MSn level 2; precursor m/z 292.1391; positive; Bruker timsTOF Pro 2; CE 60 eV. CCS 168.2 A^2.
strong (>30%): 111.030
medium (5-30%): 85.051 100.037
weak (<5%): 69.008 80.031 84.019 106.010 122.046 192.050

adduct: [M+H]+
formula: C11H16F3N5O
smiles: O=C(NCC(F)(F)F)Nc1ncn(C2CCCCC2)n1
name: 1-(1-cyclohexyl-1H-1,2,4-triazol-3-yl)-3-(2,2,2-trifluoroethyl)urea
